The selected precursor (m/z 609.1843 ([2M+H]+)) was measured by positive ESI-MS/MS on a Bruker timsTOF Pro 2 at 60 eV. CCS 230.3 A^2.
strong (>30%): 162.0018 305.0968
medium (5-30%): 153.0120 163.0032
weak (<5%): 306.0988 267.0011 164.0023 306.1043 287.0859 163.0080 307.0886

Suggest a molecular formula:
C15H16N2O3S
Fragment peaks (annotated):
162.0018 C8H4NOS+
Resolved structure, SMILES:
O=C(O)CC1CCN(C(=O)c2ccc3ncsc3c2)CC1
